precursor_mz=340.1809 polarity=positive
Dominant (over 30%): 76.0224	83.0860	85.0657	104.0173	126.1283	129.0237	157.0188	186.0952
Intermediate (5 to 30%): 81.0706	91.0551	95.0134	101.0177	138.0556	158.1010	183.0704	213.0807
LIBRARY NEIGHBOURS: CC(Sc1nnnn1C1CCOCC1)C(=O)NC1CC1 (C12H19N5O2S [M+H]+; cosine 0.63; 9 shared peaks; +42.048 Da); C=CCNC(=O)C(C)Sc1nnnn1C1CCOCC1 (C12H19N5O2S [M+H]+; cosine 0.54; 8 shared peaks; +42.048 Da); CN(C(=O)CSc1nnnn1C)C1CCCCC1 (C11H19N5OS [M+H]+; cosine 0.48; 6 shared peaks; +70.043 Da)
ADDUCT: [M+H]+
CANDIDATE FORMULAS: C12H26FN5O3S (-1.2 ppm), C15H25N5O2S (+2.1 ppm), C13H30N3O3PS (-2.7 ppm), C10H26ClN9S (+4.7 ppm), C12H27Cl2N7 (+9.2 ppm); 33 CHNOPSFCl formulas within 10 ppm
FORMULA: C15H25N5O2S
FRAGMENTS: 186.0952 C9H16NOS+, 157.0188 C4H5N4OS+, 129.0237 C3H5N4S+, 126.1283 C8H16N+, 104.0173 C3H6NOS+, 85.0657 C5H9O+, 83.0860 C6H11+, 76.0224 C2H6NS+
GROUPS: amide, thioether
NAME: N-cyclohexyl-2-{[1-(oxan-4-yl)-1H-1,2,3,4-tetrazol-5-yl]sulfanyl}propanamide
SMILES: CC(Sc1nnnn1C1CCOCC1)C(=O)NC1CCCCC1
INSTRUMENT: Bruker timsTOF Pro 2
COLLISION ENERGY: 40 eV
CCS: 185.7
